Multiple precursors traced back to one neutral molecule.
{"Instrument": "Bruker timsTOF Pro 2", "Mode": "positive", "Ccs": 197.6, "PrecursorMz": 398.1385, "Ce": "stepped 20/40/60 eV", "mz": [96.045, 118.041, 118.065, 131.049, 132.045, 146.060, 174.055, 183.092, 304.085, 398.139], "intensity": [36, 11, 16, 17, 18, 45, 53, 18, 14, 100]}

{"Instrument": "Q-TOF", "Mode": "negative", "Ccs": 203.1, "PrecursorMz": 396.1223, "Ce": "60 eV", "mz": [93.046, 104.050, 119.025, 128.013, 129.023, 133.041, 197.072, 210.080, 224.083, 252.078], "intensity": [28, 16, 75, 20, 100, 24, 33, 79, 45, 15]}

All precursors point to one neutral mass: 397.1312 from 398.1385 as [M+H]+; 397.1296 from 396.1223 as [M-H]-.
Which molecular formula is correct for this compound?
C20H20ClN5O2
Main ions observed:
from the [M-H]- precursor, 224.083 C13H10N3O-, 197.072 C12H9N2O-, 133.041 C7H5N2O-, 119.025 C6H3N2O-, 93.046 C5H5N2-
Give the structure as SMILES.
Cc1nn(CC(=O)NCc2ccc(C(=O)Nc3ccncc3)cc2)c(C)c1Cl
